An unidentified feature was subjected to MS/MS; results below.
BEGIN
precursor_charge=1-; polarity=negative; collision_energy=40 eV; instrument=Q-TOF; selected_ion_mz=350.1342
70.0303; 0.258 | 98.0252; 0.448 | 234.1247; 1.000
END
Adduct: [M+HCOO]-
Neutral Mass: 305.1351
Formula: C13H18F3N3O2
Rdbe: 5
Smiles: Cc1ncc(C(=O)NCC(C)(O)C(F)(F)F)c(C(C)C)n1
